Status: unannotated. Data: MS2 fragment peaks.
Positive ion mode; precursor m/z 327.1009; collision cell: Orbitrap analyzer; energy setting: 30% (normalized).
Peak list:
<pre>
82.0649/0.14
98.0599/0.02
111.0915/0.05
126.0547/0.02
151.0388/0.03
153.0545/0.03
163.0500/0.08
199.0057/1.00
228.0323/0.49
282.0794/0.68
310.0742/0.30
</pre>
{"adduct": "[M+H]+", "formula": "C14H18N2O5S", "smiles": "C1CC(C(N)=O)CCN1S(=O)(=O)c1ccc2c(c1)OCCO2"}
